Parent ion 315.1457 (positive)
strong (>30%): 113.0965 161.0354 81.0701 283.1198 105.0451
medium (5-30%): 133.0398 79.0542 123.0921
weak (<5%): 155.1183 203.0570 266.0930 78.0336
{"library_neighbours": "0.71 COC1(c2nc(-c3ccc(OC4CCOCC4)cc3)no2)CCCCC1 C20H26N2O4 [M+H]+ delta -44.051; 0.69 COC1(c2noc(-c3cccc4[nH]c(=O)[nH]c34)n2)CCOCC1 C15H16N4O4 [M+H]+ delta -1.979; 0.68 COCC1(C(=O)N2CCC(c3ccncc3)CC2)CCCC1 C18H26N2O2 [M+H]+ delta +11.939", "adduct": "[M+H]+", "candidate_formulas": "C9H18N10OS (-0.5 ppm), C10H24Cl2N6O (-1.4 ppm), C16H18N4O3 (+1.7 ppm), C11H19ClN8O (+4.4 ppm), C10H23ClN4O5 (+8.7 ppm); 41 CHNOPSFCl formulas within 10 ppm", "formula": "C16H18N4O3", "fragments": "283.1198 C15H15N4O2+, 133.0398 C7H5N2O+, 113.0965 C7H13O+, 105.0451 C6H5N2+, 81.0701 C6H9+", "smiles": "COC1(c2noc(-c3cccc4[nH]c(=O)[nH]c34)n2)CCCCC1", "name": "4-[3-(1-methoxycyclohexyl)-1,2,4-oxadiazol-5-yl]-2,3-dihydro-1H-1,3-benzodiazol-2-one", "instrument": "Bruker timsTOF Pro 2", "collision_energy": "20/40/60 eV combined", "ccs": "172.4"}
